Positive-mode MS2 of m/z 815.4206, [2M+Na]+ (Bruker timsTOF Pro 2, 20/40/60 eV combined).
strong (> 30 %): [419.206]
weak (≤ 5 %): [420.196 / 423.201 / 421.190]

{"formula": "C22H28N4O3", "precursor_ion": "C44H56N8NaO6+", "fragments": "419.206 C22H28N4NaO3+"}
